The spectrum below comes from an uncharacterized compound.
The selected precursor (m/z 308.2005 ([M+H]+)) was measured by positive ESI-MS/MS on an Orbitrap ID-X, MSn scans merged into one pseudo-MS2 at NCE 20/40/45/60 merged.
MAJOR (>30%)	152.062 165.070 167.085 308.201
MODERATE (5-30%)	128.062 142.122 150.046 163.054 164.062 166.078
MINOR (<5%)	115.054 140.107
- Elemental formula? C21H25NO
- SMILES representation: c1cccc(C(OC2CC3CCC(C2)N3C)c2ccccc2)c1
- Structure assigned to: benztropine
